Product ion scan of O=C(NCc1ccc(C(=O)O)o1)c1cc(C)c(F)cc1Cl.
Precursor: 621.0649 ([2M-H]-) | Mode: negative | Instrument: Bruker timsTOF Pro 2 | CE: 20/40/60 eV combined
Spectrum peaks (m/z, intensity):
mass/charge    abundance %    label
--------------------------------------------
186.012        5
202.068        5              C12H9FNO-
230.062        32             C13H9FNO2-
310.029        100            C14H10ClFNO4-
